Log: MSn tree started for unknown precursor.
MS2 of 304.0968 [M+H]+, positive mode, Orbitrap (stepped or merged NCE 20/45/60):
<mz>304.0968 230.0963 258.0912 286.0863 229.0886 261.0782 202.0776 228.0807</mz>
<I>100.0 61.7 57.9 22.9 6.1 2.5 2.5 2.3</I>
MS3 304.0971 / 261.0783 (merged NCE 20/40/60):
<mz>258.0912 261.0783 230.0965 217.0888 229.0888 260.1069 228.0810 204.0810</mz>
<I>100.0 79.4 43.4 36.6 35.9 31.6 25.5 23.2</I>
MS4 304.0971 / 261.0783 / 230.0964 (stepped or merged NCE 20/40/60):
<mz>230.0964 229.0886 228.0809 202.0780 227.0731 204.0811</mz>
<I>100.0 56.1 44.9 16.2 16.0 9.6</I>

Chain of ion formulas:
C19H14NO3+, minus C2H3O gives C17H11NO2+
Formula: C19H13NO3
Smiles: Cc1ccc2cc(-c3nc4ccccc4cc3C(=O)O)oc2c1
